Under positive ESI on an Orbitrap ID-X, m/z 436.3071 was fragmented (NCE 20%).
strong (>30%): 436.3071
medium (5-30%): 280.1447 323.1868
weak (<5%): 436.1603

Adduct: [M+H]+
Candidate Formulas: C26H37N5O (0.0 ppm), C18H38F5N5O (+0.4 ppm), C23H43F2NO2S (+3.6 ppm), C22H45NO5S (-4.6 ppm); 14 CHNOPSFCl formulas within 5 ppm
Formula: C26H37N5O
Smiles: Cc1ccc(-c2ccc(N3CCCC(C(=O)NCCN(C)C4CCCCC4)C3)nn2)cc1
